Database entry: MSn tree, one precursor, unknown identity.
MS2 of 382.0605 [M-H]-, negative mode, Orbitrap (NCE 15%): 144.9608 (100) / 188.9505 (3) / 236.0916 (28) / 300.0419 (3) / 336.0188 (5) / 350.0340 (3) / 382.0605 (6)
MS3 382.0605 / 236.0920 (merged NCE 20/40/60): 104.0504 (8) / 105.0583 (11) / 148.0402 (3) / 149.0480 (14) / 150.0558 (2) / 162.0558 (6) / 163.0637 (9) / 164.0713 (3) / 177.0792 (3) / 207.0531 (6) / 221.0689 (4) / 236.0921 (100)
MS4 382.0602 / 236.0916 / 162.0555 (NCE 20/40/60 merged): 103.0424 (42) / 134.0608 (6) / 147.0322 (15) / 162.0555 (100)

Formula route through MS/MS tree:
C18H18Cl2NO4-, minus C6H4Cl2 gives C12H14NO4-, minus C3H6O2 gives C9H8NO2-
Formula	C18H19Cl2NO4
Smiles	CCOC(=O)C1=C(C)NC(C)=C(C(=O)OC)C1c1cccc(Cl)c1Cl
Name	felodipine
